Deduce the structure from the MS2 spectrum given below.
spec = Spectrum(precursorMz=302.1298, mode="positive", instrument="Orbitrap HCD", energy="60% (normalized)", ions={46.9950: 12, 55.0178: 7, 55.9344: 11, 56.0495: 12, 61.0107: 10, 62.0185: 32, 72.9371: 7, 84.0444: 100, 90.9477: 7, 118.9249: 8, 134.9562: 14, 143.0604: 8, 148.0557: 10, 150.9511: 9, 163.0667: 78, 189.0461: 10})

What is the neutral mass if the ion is [M+H]+? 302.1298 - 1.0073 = 301.1225 Da.
Candidates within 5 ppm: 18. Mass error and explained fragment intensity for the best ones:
C16H16FN3O2 -0.4 ppm, 67%
C7H18F2N7O2P -0.8 ppm, 67%
C8H18ClF2N7O -1.4 ppm, 65%
C9H13F2N9O +4.7 ppm, 67%
The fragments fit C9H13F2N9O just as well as C16H16FN3O2, but the true formula is C16H16FN3O2 (-0.4 ppm, RDBE 10).
Fragment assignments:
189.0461 C10H6FN2O+, loss of C6H11NO
163.0667 C9H8FN2+, loss of C7H9NO2
148.0557 C9H7FN+, loss of C7H10N2O2
143.0604 C9H7N2+, loss of C7H10FNO2
84.0444 C4H6NO+, loss of C12H11FN2O
56.0495 C3H6N+, loss of C13H11FN2O2
55.0178 C3H3O+, loss of C13H14FN3O
Proposed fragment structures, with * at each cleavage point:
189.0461 *C(=O)Nc1cnc2c(F)cccc2c1
163.0667 *Nc1cnc2c(F)cccc2c1
148.0557 *c1cnc2c(F)cccc2c1
143.0604 *Nc1cnc2c(*)cccc2c1
Answer: C16H16FN3O2, CC(C(=O)Nc1cnc2c(F)cccc2c1)C1CCC(=O)N1
